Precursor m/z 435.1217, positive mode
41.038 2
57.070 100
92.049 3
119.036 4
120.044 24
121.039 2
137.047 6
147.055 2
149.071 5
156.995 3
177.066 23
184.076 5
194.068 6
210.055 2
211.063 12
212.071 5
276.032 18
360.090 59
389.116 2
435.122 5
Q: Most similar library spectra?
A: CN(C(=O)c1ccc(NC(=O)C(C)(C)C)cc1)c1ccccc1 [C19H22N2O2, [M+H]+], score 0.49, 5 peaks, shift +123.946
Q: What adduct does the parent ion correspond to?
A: [M+H]+
Q: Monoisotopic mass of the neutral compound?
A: 434.1148
Q: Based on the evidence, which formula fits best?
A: C20H22N2O7S
Q: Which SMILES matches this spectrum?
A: CC(C)(C)C(=O)Oc1ccc(S(=O)(=O)Nc2ccccc2C(=O)NCC(=O)O)cc1
Q: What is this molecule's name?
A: Sivelestat
Q: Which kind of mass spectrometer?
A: Orbitrap ID-X
Q: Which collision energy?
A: merged NCE 15/20/60
